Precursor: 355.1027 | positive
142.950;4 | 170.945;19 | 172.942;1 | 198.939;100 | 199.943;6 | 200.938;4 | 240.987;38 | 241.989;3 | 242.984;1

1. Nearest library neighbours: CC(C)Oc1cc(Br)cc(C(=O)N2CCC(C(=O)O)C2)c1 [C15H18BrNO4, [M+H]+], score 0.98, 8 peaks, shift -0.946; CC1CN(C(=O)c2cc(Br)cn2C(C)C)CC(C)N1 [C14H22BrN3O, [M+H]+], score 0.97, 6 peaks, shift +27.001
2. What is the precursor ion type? [M+H]+
3. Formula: C16H23BrN2O2
4. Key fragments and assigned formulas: 240.987 C10H10BrO2+; 198.939 C7H4BrO2+; 170.945 C6H4BrO+; 142.950 C5H4Br+
5. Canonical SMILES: CC(C)Oc1cc(Br)cc(C(=O)N2CCC(N)CC2C)c1
6. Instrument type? Bruker timsTOF Pro 2
7. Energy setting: 40 eV
